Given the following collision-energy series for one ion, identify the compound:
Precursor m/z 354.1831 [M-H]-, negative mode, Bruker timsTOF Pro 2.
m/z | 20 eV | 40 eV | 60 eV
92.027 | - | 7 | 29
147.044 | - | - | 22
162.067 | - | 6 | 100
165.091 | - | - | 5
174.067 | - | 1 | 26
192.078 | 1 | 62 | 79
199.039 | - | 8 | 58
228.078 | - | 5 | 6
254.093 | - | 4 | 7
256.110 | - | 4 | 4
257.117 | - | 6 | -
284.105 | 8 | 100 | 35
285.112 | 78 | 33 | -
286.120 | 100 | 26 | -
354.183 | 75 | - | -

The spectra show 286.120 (C15H16N3O3-) as the strongest signal at low energy, with 162.067 (C8H8N3O-) taking its place at high energy.
Write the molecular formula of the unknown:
C20H25N3O3
Which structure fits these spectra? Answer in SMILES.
CC(C)=CCOc1cccc(C(=O)Nc2cc(C3CCOCC3)[nH]n2)c1
